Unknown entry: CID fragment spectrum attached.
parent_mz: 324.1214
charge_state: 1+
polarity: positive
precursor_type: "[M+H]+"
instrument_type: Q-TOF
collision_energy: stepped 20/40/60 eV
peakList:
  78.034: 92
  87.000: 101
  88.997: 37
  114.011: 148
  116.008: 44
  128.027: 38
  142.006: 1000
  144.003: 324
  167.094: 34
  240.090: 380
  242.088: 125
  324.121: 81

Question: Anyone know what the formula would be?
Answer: C14H18ClN5O2
Question: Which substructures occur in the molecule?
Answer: amide, tertiary amine, piperazine, aryl chloride
Question: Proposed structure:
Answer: Cc1nc(CN2CCN(C(=O)c3cc(Cl)cn3C)CC2)no1
